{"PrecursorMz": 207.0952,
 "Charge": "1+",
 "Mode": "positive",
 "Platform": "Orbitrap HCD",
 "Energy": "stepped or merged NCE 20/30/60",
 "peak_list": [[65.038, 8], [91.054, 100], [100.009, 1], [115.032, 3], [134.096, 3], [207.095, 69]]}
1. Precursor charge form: [M+H]+
2. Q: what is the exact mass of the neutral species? 206.0878
3. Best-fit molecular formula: C11H14N2S
4. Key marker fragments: 91.054 = benzyl/tropylium
5. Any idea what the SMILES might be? CSC1=NCCN1Cc1ccccc1
